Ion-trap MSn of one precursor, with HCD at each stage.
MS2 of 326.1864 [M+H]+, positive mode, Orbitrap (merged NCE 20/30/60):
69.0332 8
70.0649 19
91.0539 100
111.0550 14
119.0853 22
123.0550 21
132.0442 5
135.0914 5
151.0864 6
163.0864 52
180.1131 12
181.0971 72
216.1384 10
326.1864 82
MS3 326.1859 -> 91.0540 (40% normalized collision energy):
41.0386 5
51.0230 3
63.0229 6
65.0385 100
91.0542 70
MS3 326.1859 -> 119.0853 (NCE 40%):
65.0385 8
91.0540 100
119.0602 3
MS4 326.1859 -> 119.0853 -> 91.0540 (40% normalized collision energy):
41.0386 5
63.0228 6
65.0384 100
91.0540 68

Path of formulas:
C19H24N3O2+ -(C12H17N3O2)-> C7H7+
C19H24N3O2+ -(C10H13N3O2)-> C9H11+ -(C2H4)-> C7H7+
formula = C19H23N3O2
smiles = c1(C(CC)C(=O)N2CC(Cn3nc(C)ccc3=O)C2)ccccc1
